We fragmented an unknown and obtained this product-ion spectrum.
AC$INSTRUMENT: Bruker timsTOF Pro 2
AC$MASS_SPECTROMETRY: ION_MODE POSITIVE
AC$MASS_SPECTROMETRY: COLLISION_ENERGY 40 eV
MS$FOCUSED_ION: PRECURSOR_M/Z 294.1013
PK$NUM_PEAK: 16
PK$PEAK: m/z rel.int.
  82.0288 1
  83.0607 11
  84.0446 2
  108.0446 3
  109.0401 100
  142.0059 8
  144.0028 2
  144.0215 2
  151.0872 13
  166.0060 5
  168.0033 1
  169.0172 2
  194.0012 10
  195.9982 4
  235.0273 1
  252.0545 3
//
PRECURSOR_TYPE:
[M+H]+
What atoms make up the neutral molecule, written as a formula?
C14H16ClN3O2
Top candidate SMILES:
n1(C(C)C)ncc(C(=O)Nc2ccc(O)c(Cl)c2)c1C
